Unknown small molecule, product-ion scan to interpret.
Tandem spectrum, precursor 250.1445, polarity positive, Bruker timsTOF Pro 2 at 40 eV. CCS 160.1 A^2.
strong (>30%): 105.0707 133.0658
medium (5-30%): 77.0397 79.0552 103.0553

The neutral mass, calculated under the [M+H]+ assumption, is 250.1445 - 1.0073 = 249.1372 Da.
Elemental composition C14H19NO3 (+2.9 ppm, RDBE 6), picked from 8 formulas within 10 ppm.
Peak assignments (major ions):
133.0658 C9H9O+, loss of C5H11NO2
105.0707 C8H9+, loss of C6H11NO3
103.0553 C8H7+, loss of C6H13NO3
77.0397 C6H5+, loss of C8H15NO3; phenyl
Parts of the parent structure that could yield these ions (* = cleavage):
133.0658 *C(=O)c1cc(C)cc(C)c1
105.0707 *c1cc(C)cc(C)c1
103.0553 *c1cc(C)cc(C)c1
Which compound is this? rac-N-{[(3R,4R)-4-hydroxyoxolan-3-yl]methyl}-3,5-dimethylbenzamide, C14H19NO3, SMILES c1(C)cc(C)cc(C(=O)NCC2COCC2O)c1.
